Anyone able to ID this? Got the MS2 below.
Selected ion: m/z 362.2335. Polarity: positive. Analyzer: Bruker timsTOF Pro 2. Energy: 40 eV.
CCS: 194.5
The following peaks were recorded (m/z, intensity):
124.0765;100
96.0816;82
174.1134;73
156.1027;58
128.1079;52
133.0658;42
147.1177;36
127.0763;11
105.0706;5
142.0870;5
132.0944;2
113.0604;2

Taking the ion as [M+H]+, the neutral mass is 362.2335 - 1.0073 = 361.2262 Da.
23 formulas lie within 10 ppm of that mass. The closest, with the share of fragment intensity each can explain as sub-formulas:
C21H31NO4 +2.5 ppm, 100%
C15H32N5O3P +5.4 ppm, 91%
C14H28FN7O3 +6.8 ppm, 91%
The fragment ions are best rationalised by C21H31NO4 (delta +2.5 ppm, RDBE 7).
Going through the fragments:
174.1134 C8H16NO3+, loss of C13H16O
156.1027 C8H14NO2+, loss of C13H18O2
147.1177 C11H15+, loss of C10H17NO4
133.0658 C9H9O+, loss of C12H23NO3
128.1079 C7H14NO+, loss of C14H18O3
124.0765 C7H10NO+, loss of C14H22O3
96.0816 C6H10N+, loss of C15H22O4
The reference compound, COCC1(C(=O)O)CCCN(C(=O)CCc2ccc(C(C)(C)C)cc2)C1, has the formula C21H31NO4.
Positional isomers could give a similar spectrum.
